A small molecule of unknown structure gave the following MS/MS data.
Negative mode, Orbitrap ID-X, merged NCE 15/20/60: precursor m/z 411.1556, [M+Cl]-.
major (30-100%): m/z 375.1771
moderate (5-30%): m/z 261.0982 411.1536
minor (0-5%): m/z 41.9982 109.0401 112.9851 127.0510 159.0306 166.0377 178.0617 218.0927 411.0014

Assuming [M+Cl]-, what neutral mass results? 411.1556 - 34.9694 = 376.1862 Da.
35 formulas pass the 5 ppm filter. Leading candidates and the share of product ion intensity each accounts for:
C17H24N6O4 +0.8 ppm, 98%
C15H26F2N6OS +1.4 ppm, 95%
C17H32N2O3S2 +2.0 ppm, 94%
C12H25ClN10O2 +3.1 ppm, 91%
C11H25N10O3P +3.5 ppm, 98%
Tie-break: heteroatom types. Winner C17H24N6O4 (+0.8 ppm, RDBE 9); runner-up C11H25N10O3P needs more element kinds.
Annotated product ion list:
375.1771 C17H23N6O4-, loss of hydrogen chloride (ClH)
261.0982 C12H13N4O3-, loss of C5H11ClN2O
178.0617 C8H8N3O2-, loss of C9H16ClN3O2
127.0510 C5H7N2O2-, loss of C12H17ClN4O2
109.0401 C5H5N2O-, loss of C12H19ClN4O3
Fragments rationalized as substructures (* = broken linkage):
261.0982 *C(=O)C(Cc1cncn1C)NC(=O)C1CCC(=O)N1
178.0617 *C(=O)NC(Cc1cncn1C)C(*)=O
127.0510 *NC(=O)C1CCC(=O)N1
Answer: C17H24N6O4, Cn1cncc1CC(NC(=O)C1CCC(=O)N1)C(=O)N1CCCC1C(N)=O
